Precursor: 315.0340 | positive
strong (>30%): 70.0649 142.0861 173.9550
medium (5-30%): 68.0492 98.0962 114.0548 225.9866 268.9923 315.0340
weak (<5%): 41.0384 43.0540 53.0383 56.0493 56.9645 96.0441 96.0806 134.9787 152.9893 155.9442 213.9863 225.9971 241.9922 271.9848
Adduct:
[M+H]+
Best-fit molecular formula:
C12H15BrN2O3
Identify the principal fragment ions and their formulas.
173.9550 C5H5BrNO+; 142.0861 C7H12NO2+; 70.0649 C4H8N+
Structure, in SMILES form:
CCOC(=O)N1CCC(Oc2ccc(Br)cn2)C1
MS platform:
Orbitrap ID-X
Energy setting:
stepped or merged NCE 20/30/60
